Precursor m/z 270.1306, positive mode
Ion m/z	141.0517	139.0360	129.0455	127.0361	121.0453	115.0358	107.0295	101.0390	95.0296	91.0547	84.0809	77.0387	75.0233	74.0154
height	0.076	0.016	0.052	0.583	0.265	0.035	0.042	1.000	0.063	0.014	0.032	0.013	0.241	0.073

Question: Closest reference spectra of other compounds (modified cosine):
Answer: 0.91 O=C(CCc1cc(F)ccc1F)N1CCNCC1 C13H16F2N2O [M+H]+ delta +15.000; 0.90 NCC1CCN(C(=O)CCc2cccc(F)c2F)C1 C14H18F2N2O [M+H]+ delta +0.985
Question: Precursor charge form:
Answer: [M+H]+
Question: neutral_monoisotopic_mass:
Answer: 269.1227
Question: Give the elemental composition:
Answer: C14H17F2NO2
Question: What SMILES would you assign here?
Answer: O=C(CCc1c(F)cccc1F)N(CCO)C1CC1
Question: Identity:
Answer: N-cyclopropyl-3-(2,6-difluorophenyl)-N-(2-hydroxyethyl)propanamide
Question: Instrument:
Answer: Bruker timsTOF Pro 2
Question: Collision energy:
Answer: 60 eV
Question: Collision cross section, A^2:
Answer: 154.8
